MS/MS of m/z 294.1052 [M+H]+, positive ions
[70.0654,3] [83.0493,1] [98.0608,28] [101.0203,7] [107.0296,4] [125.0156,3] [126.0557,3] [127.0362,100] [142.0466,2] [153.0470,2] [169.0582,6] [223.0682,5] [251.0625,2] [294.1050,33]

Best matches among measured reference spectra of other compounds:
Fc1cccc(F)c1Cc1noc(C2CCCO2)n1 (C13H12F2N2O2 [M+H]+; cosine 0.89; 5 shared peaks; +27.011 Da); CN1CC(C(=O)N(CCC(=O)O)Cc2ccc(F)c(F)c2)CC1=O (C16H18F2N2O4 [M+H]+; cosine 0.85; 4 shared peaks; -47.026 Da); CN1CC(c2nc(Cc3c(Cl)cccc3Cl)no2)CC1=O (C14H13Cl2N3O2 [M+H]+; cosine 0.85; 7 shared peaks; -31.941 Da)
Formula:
C14H13F2N3O2
Diagnostic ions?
70.0654 = pyrrolinium (proline/pyrrolidine immonium)
Inferred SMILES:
CN1CC(c2nc(Cc3ccc(F)cc3F)no2)CC1=O
Instrument:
Bruker timsTOF Pro 2
Energy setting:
20/40/60 eV combined
Collision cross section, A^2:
168.2
